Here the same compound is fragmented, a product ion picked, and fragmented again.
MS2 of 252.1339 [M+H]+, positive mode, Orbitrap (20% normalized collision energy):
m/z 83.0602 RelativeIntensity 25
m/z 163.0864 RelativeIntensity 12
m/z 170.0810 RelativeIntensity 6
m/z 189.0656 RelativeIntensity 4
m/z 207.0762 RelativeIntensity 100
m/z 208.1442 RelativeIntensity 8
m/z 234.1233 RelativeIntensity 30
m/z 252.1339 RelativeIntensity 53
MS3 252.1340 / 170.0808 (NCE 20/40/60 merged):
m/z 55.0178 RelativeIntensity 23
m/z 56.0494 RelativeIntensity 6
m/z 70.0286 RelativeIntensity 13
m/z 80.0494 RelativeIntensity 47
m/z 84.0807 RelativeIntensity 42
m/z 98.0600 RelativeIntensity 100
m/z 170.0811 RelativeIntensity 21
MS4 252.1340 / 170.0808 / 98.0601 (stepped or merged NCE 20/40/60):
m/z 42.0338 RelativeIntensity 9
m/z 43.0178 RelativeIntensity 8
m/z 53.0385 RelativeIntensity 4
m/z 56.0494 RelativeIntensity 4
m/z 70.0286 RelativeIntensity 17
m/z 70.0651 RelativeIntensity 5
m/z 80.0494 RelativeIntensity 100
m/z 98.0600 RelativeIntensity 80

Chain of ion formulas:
C12H18N3O3+, minus C4H6N2 gives C8H12NO3+, minus C3H4O2 gives C5H8NO+
What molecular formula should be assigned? C12H17N3O3
Compound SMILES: CCN1C(=O)CCC(C(=O)O)C1c1nccn1C
